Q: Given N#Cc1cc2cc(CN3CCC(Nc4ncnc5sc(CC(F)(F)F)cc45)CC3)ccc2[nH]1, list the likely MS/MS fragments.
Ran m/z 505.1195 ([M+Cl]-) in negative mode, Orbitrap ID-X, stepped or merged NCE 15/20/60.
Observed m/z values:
295.0821 100
469.1411 87 C23H20F3N6S-
429.1296 81 C23H18FN6S-
449.1355 70 C23H19F2N6S-
315.0890 52 C13H14F3N4S-
